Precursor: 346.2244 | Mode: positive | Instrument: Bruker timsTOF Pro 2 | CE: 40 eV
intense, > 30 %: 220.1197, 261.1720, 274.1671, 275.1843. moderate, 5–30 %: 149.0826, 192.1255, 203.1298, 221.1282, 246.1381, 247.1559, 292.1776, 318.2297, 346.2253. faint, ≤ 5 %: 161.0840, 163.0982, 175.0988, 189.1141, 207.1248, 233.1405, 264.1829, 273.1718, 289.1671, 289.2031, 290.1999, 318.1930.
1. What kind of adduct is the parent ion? [M+H]+
2. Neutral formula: C18H27N5O2
3. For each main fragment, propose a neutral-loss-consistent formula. 274.1671 C14H20N5O+; 261.1720 C14H21N4O+; 247.1559 C13H19N4O+; 220.1197 C10H14N5O+; 203.1298 C11H15N4+
4. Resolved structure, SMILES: CN1CCN(c2cc(N3CCC(OC4CCC4)CC3)ncn2)CC1=O
